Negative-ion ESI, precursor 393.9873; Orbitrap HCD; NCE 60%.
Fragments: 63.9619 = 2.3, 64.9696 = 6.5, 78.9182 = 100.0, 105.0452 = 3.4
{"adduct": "[M-H]-", "neutral_mass": "394.9939", "formula": "C15H14BrN3O3S", "diagnostic_ions": "78.9182 = bromide", "rdbe": "10", "smiles": "Cn1nccc1-c1ccc(CNS(=O)(=O)c2ccccc2Br)o1"}
